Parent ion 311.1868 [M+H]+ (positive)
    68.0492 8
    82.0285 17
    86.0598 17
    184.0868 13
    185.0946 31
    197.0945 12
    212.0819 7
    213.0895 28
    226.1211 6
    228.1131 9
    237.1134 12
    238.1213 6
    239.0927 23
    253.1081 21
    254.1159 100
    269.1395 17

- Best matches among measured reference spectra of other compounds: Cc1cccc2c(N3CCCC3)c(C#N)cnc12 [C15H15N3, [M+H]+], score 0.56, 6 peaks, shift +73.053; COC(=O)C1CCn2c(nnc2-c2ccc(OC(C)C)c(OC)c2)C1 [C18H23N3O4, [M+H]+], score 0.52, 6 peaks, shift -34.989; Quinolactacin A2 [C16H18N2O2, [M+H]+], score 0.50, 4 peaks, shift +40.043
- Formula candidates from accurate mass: C10H24ClFN8 (-0.4 ppm), C18H22N4O (+0.5 ppm), C14H27FO6 (+1.2 ppm), C8H20F2N10O (+1.8 ppm), C18H30S2 (+2.0 ppm); 11 CHNOPSFCl formulas within 5 ppm
- Top-ranked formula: C18H22N4O
- Main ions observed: 269.1395 C15H17N4O+, 254.1159 C14H14N4O+, 253.1081 C14H13N4O+, 185.0946 C11H11N3+, 184.0868 C11H10N3+
- Neutral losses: C3H6 (propene) to 269.1395
- Does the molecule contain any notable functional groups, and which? methoxy; benzene ring; pyrazole; pyrimidine
- Annotated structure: COc1ccccc1-c1c(C)nn2c(NC(C)C)cc(C)nc12
- Instrument: Orbitrap ID-X
- Which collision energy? NCE 60
